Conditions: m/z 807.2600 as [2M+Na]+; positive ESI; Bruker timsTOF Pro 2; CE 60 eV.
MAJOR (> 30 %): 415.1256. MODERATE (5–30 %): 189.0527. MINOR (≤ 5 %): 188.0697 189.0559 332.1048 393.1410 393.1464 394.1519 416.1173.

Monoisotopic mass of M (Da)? 392.1348. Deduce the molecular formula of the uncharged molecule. C20H19F3N2O3. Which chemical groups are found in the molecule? amide; lactam; benzene ring; trifluoromethyl. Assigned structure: c1(OCC(F)(F)F)ccc(CNC(=O)c2cccc(N3CCCC3=O)c2)cc1.
